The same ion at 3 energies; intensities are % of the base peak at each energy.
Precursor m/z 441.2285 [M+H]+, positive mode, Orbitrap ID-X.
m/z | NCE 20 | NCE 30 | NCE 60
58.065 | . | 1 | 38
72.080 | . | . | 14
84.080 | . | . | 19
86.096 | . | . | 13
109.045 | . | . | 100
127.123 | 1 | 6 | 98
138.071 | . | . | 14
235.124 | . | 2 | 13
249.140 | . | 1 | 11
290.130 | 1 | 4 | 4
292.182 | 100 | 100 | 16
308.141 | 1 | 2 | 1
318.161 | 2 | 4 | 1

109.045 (C7H6F+) becomes the base peak at high energy, while 292.182 (C16H23FN3O+) holds that role at low energy.
formula: C24H29FN4O3
smiles: COc1ccc(NC(=O)N2CCCN(C3CCN(Cc4ccc(F)cc4)C3=O)CC2)cc1
name: 4-{1-[(4-FLUOROPHENYL)METHYL]-2-OXOPYRROLIDIN-3-YL}-N-(4-METHOXYPHENYL)-1,4-DIAZEPANE-1-CARBOXAMIDE
